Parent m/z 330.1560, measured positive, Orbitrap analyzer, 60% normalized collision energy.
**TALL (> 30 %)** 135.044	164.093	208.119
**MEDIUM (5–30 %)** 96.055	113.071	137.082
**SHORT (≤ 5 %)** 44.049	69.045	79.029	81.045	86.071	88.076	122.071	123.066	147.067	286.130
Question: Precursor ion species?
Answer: [M+H]+
Question: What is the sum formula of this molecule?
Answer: C16H19N5O3
Question: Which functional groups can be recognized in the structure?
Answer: benzene ring, morpholine, pyrimidine
Question: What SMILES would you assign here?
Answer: c1cc(Cc2c(N)nc(N3CCOCC3)nc2N)cc2c1OCO2
